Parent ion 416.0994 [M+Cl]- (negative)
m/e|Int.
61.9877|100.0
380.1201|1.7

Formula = C18H18F3N3O3
Smiles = Cc1ccc(NC(=O)N2CCN(C(=O)c3ccoc3C(F)(F)F)CC2)cc1
Instrument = Orbitrap ID-X
Collision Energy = NCE 15%
